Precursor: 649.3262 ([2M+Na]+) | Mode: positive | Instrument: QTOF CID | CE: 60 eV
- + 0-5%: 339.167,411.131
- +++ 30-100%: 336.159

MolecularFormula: C19H23NO3
